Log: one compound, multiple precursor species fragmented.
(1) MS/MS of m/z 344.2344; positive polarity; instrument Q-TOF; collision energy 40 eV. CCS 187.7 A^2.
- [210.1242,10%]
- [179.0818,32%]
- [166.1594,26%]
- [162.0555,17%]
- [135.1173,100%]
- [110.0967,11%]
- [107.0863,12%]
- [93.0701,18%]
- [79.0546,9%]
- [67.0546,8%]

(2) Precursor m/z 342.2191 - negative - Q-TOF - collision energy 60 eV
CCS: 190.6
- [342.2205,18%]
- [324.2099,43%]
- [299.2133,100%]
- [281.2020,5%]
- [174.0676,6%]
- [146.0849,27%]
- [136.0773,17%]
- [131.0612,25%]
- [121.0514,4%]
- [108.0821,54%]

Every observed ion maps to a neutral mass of 343.2271 from 344.2344 as [M+H]+; 343.2264 from 342.2191 as [M-H]-.
What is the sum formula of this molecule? C20H29N3O2. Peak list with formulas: from the [M-H]- precursor, 324.2099 C20H26N3O-; 299.2133 C19H27N2O-; 146.0849 C9H10N2-; 131.0612 C8H7N2-; 108.0821 C7H10N-. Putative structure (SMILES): CCc1c(C(=O)N(C)C2C3CC4CC(C3)CC2C4)[nH]c(C)c1C(N)=O.
